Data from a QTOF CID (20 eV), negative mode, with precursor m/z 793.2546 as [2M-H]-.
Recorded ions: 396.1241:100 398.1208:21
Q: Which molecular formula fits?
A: C20H20ClN5O2
Q: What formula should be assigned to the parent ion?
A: C40H39Cl2N10O4-
